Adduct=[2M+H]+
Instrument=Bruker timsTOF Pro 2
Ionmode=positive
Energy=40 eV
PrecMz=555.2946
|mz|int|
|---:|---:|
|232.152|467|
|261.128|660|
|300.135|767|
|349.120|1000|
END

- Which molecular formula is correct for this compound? C14H19N3O3
